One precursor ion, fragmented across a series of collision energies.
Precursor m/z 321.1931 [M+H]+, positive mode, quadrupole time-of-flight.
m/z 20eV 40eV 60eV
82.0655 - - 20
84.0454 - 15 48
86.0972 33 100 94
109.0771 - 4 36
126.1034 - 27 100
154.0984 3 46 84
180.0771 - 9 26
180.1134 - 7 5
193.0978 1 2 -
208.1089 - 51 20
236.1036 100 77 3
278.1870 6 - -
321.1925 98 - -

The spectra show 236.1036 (C11H14N3O3+) as the strongest signal at low energy, with 126.1034 (C6H12N3+) taking its place at high energy.
Write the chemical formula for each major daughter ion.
236.1036 C11H14N3O3+; 208.1089 C10H14N3O2+; 180.0771 C8H10N3O2+; 154.0984 C7H12N3O+; 126.1034 C6H12N3+; 109.0771 C6H9N2+; 86.0972 C5H12N+; 84.0454 C4H6NO+
Anyone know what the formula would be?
C16H24N4O3
2D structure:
n1ocnc1C1CCCN(C(=O)C2CC(=O)N(CC(C)C)C2)C1
